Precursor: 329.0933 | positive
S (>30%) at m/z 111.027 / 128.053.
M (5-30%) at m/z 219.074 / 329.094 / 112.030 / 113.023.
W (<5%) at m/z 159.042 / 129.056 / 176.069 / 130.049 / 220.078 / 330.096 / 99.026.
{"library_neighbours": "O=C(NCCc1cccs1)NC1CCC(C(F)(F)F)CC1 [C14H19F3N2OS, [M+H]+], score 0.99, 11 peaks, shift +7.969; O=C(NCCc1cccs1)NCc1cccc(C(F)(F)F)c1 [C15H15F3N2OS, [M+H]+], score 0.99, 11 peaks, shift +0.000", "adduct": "[M+H]+", "neutral_mass": "328.0857", "formula": "C15H15F3N2OS", "precursor_ion": "C15H16F3N2OS+", "smiles": "FC(F)(F)c1ccc(CNC(=O)NCCc2cccs2)cc1", "instrument": "Bruker timsTOF Pro 2", "collision_energy": "20 eV", "ccs": "170.3"}
